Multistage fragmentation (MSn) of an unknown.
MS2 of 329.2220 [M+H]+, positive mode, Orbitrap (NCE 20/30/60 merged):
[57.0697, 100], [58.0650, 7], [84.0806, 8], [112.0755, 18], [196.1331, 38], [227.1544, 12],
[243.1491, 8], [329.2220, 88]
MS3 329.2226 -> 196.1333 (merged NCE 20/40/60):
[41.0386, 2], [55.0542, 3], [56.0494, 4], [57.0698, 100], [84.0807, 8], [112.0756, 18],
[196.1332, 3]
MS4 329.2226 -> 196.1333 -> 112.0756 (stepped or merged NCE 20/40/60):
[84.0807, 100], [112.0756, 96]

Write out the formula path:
C20H29N2O2+ -(C9H11N)-> C11H18NO2+ -(C5H8O)-> C6H10NO+
{"formula": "C20H28N2O2", "smiles": "CC1Cc2ccccc2N1C(=O)C1CCN(C(=O)C(C)(C)C)CC1"}
